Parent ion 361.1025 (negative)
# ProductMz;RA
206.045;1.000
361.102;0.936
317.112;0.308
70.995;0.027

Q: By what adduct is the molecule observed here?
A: [M-H]-
Q: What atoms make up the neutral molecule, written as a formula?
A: C18H19FN2O3S
Q: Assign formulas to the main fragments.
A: 317.112 C17H18FN2OS-; 206.045 C11H9FNS-
Q: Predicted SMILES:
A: Cc1nc(Cc2ccc(F)cc2)sc1C(=O)N1CCCC(C(=O)O)C1
Q: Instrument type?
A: Bruker timsTOF Pro 2
Q: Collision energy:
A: 20 eV
Q: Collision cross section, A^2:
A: 195.3
